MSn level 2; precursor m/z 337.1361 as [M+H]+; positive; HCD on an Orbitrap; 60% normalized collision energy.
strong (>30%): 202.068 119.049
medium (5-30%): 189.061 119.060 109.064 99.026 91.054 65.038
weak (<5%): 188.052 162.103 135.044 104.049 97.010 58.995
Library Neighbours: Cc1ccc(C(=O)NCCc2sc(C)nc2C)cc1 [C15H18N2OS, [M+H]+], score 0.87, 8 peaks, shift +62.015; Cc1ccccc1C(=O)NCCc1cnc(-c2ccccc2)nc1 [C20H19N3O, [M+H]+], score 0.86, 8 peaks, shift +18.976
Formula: C20H20N2OS
Fragments: 202.068 C12H12NS+, 189.061 C11H11NS+, 119.049 C8H7O+, 104.049 C7H6N+, 91.054 C7H7+
Smiles: C(CNC(=O)c1ccc(C)cc1)c1sc(-c2ccccc2)nc1C
